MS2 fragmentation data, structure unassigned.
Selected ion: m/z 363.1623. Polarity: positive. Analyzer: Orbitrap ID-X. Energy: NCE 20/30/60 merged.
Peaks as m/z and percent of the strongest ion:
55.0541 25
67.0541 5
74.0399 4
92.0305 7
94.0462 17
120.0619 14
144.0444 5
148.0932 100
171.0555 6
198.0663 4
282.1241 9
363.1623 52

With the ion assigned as [M+H]+, the free molecule has mass 363.1623 - 1.0073 = 362.1550.
Mass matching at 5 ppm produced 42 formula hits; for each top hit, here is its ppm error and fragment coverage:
C18H20F2N4O2 -1.1 ppm, 100%
C13H21ClF2N8 +1.2 ppm, 95%
C9H22F3N8O2P -1.4 ppm, 100%
C10H22ClF3N8O -1.9 ppm, 98%
C12H26Cl2F2N6 -3.8 ppm, 96%
Tie-break: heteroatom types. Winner C18H20F2N4O2 (-1.1 ppm, RDBE 10); runner-up C9H22F3N8O2P needs more element kinds.
Major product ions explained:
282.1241 C16H16N3O2+, loss of C2H5F2N
148.0932 C7H12F2N+, loss of C11H9N3O2
120.0619 C5H8F2N+, loss of C13H13N3O2
94.0462 C3H6F2N+, loss of C15H15N3O2
55.0541 C4H7+, loss of C14H14F2N4O2
Rough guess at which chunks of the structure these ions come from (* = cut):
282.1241 *CCC(CC*)NC(=O)c1cnc(Oc2ccccc2)cn1
148.0932 *C1CCN(CC(F)F)CC1
Confirmed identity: N-[1-(2,2-difluoroethyl)piperidin-4-yl]-5-phenoxypyrazine-2-carboxamide, C18H20F2N4O2, n1cc(C(=O)NC2CCN(CC(F)F)CC2)ncc1Oc1ccccc1
